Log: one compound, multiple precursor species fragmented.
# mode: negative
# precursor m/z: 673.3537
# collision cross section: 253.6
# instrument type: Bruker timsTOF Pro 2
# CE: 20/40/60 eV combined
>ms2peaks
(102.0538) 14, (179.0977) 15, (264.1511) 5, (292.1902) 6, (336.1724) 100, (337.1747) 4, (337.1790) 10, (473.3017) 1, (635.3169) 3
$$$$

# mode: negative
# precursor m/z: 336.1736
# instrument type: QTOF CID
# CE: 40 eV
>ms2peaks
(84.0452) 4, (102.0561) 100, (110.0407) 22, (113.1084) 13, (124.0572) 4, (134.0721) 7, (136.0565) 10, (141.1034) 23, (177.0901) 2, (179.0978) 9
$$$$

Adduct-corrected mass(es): 337.1805 from 673.3537 as [2M-H]-, 337.1809 from 336.1736 as [M-H]-.
{"formula": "C17H24FN3O3", "fragments": "from the [M-H]- precursor, 141.1034 C7H13N2O-, 136.0565 C8H7FN-, 113.1084 C6H13N2-, 110.0407 C6H5FN-, 102.0561 C4H8NO2-", "smiles": "CC(C(=O)N(C)C(C)C(=O)O)N1CCN(c2ccc(F)cc2)CC1", "name": "2-{2-[4-(4-fluorophenyl)piperazin-1-yl]-N-methylpropanamido}propanoic acid"}
